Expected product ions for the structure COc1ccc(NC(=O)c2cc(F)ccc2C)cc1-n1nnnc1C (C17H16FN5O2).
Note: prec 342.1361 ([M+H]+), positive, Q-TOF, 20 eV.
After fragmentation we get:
mass: [109.0456, 137.0400, 146.0717, 161.0717, 176.0822, 179.0822, 266.0857, 281.0963, 283.1126, 296.1202, 299.1190, 314.1308, 342.1374]
abundance: [7, 100, 3, 2, 11, 12, 8, 3, 37, 43, 6, 18, 24]
assignment: ["C7H6F+", "C8H6FO+", null, null, null, null, "C14H9FN5+", null, null, null, null, null, "C17H17FN5O2+"]
CCS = 187.6
